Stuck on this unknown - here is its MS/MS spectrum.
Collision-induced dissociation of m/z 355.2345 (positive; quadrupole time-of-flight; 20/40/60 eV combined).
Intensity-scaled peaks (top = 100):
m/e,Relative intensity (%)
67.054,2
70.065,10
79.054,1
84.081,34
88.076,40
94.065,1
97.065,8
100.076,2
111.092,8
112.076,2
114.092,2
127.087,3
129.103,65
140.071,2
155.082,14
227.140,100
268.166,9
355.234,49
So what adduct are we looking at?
[M+H]+
Which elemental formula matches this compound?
C17H30N4O4
Best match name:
3-(1-methyl-2-oxopiperidin-3-yl)-1-{[4-(morpholin-4-yl)oxan-4-yl]methyl}urea
Which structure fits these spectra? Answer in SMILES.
O=C(NCC1(N2CCOCC2)CCOCC1)NC1CCCN(C)C1=O
